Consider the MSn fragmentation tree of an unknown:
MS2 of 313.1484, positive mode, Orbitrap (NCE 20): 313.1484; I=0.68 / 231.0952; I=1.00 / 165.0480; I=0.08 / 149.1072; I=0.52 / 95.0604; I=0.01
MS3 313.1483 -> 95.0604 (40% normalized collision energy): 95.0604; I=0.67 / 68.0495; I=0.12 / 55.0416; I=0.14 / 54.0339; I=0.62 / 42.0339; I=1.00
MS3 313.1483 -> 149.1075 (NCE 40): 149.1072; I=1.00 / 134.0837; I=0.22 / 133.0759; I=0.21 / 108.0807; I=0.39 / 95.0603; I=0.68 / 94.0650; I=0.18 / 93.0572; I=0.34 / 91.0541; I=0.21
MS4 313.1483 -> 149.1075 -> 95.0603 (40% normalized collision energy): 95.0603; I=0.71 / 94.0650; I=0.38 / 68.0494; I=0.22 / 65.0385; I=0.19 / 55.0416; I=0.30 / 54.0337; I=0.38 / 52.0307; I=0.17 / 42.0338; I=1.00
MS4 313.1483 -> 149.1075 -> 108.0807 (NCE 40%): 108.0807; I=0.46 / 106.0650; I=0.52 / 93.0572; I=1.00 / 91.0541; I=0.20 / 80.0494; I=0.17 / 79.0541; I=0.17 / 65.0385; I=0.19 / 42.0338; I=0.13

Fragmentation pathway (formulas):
C17H21N4S+ -(C12H14N2S)-> C5H7N2+
C17H21N4S+ -(C8H8N2S)-> C9H13N2+ -(C4H6)-> C5H7N2+
C17H21N4S+ -(C8H8N2S)-> C9H13N2+ -(C2H3N)-> C7H10N+
What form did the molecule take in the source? [M+H]+. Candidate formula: C17H20N4S. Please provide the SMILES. n1c(N2CCCCC2c2cnn(C)c2)sc2cccc(C)c12.
